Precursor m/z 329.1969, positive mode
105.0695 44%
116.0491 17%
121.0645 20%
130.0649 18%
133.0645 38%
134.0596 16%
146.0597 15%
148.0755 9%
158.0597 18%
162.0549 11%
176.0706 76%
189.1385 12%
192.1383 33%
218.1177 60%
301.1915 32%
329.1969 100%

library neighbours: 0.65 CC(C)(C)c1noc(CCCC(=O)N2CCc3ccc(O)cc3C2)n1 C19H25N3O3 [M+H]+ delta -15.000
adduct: [M+H]+
neutral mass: 328.1899
formula: C18H24N4O2
precursor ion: C18H25N4O2+
fragments: 218.1177 C13H16NO2+; 176.0706 C10H10NO2+; 105.0695 C8H9+
smiles: c1c(OCCC)ccc2c1CCN(C(=O)Cc1cn(CC)nn1)C2
instrument: Orbitrap ID-X
collision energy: NCE 20/30/60 merged
